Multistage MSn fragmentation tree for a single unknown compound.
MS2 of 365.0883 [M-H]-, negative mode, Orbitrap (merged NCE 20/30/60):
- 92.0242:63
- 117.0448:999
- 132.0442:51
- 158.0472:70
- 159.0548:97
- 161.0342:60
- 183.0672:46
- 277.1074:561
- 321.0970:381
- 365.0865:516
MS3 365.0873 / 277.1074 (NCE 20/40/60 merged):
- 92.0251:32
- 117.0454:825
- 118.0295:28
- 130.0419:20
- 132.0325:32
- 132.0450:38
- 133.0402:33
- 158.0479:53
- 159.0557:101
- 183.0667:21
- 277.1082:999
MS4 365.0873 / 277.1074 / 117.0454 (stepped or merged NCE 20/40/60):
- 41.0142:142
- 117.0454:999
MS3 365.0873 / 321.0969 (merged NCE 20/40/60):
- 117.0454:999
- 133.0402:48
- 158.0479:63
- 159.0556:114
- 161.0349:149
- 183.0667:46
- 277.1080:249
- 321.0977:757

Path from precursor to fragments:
C18H13N4O5-, minus C2O4 gives C16H13N4O-
C18H13N4O5-, minus CO2 gives C17H13N4O3-
Formula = C18H14N4O5
Smiles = O=C(O)c1ccc(Nc2nccc(Nc3ccc(O)c(C(=O)O)c3)n2)cc1
Name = 5-))2-(4-Carboxyanilino)pyrimidin-4-yl(amino(-2-hydroxybenzoic acid
